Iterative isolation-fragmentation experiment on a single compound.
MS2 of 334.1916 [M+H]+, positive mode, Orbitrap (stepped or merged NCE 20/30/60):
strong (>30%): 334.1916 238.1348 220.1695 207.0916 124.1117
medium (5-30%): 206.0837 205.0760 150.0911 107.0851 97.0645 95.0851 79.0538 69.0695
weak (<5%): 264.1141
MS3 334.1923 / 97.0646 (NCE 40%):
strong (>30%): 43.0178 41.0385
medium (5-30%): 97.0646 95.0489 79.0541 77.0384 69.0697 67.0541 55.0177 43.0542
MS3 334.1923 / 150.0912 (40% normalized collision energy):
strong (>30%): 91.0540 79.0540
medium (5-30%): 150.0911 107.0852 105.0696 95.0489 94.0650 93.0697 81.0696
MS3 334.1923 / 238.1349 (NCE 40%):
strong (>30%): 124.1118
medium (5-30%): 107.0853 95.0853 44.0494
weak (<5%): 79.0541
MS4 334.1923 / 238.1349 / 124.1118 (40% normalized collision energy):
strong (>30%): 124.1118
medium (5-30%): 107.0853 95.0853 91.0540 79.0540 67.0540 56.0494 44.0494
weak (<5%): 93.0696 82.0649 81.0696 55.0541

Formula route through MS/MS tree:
C18H25FN3O2+, minus C12H16FN3O gives C6H9O+
C18H25FN3O2+, minus C9H13FN2O gives C9H12NO+
C18H25FN3O2+, minus C6H8O gives C12H17FN3O+, minus C4H3FN2O gives C8H14N+
Deduce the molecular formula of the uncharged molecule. C18H24FN3O2. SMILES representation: CC1(C)CC1C(=O)N1CC2CCCC2(COc2ncc(F)cn2)C1.
